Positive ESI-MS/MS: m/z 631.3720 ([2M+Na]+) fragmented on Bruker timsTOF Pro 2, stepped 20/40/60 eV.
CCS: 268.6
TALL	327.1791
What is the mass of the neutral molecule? 304.1899. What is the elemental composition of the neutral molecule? C16H24N4O2. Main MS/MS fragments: 327.1791 C16H24N4NaO2+.
